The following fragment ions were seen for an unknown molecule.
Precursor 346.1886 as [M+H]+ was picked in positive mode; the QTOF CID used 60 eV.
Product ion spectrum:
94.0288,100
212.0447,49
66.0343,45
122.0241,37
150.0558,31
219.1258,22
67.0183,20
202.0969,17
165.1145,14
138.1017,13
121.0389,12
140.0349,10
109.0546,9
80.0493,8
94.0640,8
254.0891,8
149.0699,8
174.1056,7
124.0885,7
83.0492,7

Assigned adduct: [M+H]+. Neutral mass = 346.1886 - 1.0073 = 345.1813 Da.
For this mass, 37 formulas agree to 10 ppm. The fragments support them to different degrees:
C14H24FN5O4 +0.3 ppm, 80%
C17H23N5O3 +3.6 ppm, 85%
C14H27N5O3S -6.2 ppm, 85%
C11H24N9O2P +6.6 ppm, 82%
C12H21F2N9O -6.9 ppm, 77%
Candidate C17H23N5O3 preferred (+3.6 ppm, RDBE 9); candidates such as C14H27N5O3S achieve the same coverage only with more heteroatom kinds.
Peak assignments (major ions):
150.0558 C8H8NO2+, loss of C9H16N4O
122.0241 C6H4NO2+, loss of C11H20N4O
94.0288 C5H4NO+, loss of C12H20N4O2
67.0183 C4H3O+, loss of C13H21N5O2
66.0343 C4H4N+, loss of C13H20N4O3
Proposed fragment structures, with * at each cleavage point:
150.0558 *C(=O)c1ccnc(OCC)c1
122.0241 *Oc1cc(C(*)=O)ccn1
94.0288 *Oc1cc(*)ccn1
Answer: C17H23N5O3, CCCc1n[nH]c(C2CN(C(=O)c3ccnc(OCC)c3)CCO2)n1
